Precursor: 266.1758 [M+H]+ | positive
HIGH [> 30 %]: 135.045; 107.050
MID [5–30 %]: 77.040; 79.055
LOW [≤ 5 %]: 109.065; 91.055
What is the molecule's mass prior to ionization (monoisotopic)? 265.1678. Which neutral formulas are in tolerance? C8H23N7OS (+0.2 ppm), C15H23NO3 (+2.8 ppm), C13H20FN5 (-6.6 ppm), C12H27NO3S (-10.0 ppm); 9 CHNOPSFCl formulas within 10 ppm. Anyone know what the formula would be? C15H23NO3. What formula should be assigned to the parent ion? C15H24NO3+. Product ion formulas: 135.045 C8H7O2+; 107.050 C7H7O+; 77.040 C6H5+. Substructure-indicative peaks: 77.040 = phenyl. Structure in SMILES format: CCC(CC)C(O)CNC(=O)c1ccc(C)c(O)c1. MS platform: Bruker timsTOF Pro 2. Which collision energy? 40 eV. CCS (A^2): 167.0.
